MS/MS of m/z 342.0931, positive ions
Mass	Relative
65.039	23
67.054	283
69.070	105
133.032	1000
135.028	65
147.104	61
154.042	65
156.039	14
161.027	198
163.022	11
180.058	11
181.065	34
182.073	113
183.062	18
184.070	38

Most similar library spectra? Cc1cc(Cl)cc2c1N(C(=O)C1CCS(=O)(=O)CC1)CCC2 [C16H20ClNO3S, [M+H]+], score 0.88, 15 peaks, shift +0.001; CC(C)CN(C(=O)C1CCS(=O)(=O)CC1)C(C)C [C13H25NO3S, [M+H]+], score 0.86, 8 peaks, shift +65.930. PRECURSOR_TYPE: [M+H]+. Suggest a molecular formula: C16H20ClNO3S. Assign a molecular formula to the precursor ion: C16H21ClNO3S+. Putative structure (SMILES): Cc1ccc(Cl)c2c1N(C(=O)C1CCS(=O)(=O)CC1)CCC2. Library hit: 4-(5-chloro-8-methyl-1,2,3,4-tetrahydroquinoline-1-carbonyl)-1lambda6-thiane-1,1-dione. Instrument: Bruker timsTOF Pro 2. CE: 40 eV. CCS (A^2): 173.6.
